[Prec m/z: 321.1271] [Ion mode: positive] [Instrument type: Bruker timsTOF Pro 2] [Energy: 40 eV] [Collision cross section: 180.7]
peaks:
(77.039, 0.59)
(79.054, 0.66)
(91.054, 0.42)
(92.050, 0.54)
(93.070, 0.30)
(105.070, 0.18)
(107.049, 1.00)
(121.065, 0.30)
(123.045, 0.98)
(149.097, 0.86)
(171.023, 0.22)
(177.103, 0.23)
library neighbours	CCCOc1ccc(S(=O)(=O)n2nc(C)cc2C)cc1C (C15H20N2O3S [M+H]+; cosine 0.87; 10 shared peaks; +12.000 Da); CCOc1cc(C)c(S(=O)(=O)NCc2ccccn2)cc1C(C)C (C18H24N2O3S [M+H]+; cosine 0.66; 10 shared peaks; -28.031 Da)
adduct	[M+H]+
candidate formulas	C8H22ClFN6O2S (+0.2 ppm), C16H20N2O3S (+1.1 ppm), C13H18F2N2O5 (+4.5 ppm), C15H23Cl2FN2 (-7.5 ppm), C10H20ClF3N4O2 (-8.9 ppm); 53 CHNOPSFCl formulas within 10 ppm
formula	C16H20N2O3S
fragments	149.097 C10H13O+, 107.049 C7H7O+, 92.050 C6H6N+, 79.054 C6H7+, 77.039 C6H5+
diagnostic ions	77.039 = phenyl
groups	sulfonamide; benzene ring; pyridine
smiles	CCCOc1ccc(S(=O)(=O)NCc2ccccn2)cc1C
